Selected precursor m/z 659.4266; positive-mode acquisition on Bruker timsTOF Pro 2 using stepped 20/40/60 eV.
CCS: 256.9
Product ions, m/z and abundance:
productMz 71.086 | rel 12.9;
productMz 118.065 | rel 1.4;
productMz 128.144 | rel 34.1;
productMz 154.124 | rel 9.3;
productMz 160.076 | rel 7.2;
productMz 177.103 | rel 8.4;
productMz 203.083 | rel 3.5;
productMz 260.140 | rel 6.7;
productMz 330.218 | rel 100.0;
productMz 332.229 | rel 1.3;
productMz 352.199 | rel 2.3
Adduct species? [2M+H]+
Predicted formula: C19H27N3O2
Which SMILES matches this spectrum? CC(C)C(C)N(C(=O)NCC1CC(=O)Nc2ccccc21)C1CC1
